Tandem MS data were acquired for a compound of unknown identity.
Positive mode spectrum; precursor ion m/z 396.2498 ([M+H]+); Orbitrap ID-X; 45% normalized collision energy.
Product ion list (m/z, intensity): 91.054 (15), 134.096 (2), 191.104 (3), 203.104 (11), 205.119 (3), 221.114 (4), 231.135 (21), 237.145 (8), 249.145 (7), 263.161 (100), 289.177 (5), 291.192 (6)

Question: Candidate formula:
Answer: C21H29N7O
Question: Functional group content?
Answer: methoxy; tertiary amine; benzene ring; piperazine; pyrazole; pyrimidine
Question: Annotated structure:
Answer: c12nc(N3CCN(Cc4ccccc4)CC3)nc(NCCCOC)c1cnn2C
